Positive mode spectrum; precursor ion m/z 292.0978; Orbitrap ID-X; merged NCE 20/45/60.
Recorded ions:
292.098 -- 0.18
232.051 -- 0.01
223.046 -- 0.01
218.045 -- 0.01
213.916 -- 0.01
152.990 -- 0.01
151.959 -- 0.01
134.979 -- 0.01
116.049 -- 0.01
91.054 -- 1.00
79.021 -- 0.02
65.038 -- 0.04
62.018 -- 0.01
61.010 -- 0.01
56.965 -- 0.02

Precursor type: [M+H-H2O]+. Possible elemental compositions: C18H15NO4 (+3.2 ppm), C16H20FNS2 (-3.3 ppm), C10H19F4NO3S (-3.5 ppm), C9H20N5O3PS (-4.4 ppm); 23 CHNOPSFCl formulas within 5 ppm. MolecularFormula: C18H15NO4. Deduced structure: CN(Cc1ccccc1)c1ccc2cc(C(=O)O)c(=O)oc2c1. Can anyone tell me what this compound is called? 7ACC2.
